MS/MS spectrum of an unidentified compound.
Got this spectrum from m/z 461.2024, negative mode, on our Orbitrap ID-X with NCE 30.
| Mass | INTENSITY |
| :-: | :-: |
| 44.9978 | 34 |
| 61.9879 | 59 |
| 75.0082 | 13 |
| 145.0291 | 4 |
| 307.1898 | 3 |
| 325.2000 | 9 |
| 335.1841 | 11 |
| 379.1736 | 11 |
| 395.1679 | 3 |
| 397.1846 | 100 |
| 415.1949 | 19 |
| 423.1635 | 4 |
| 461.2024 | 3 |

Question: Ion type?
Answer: [M+HCOO]-
Question: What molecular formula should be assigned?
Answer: C20H32O9
Question: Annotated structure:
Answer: CC1C(O)C(O)C2C3(C)C(O)C(O)CC(C)(O)C3CC3OC(=O)C(O)C1(O)C32C
